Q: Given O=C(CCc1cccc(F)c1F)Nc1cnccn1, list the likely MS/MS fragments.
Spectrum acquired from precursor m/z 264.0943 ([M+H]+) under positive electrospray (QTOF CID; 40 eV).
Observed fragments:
strong (>30%): 96.0564
medium (5-30%): 79.0298 101.0391 [C8H5+] 141.0517 [C8H7F2+]
weak (<5%): 69.0456 121.0454 [C8H6F+] 127.0361 [C7H5F2+]
Ion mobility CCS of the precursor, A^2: 154.9
